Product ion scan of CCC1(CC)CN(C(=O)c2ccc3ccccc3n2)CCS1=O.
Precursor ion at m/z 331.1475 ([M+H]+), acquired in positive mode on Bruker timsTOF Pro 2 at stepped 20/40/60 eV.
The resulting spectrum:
30-100%: 128.0500 331.1484
5-30%: 158.1003 249.0694 156.0449 173.0714 231.0591 255.1497
Ion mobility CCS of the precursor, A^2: 172.8
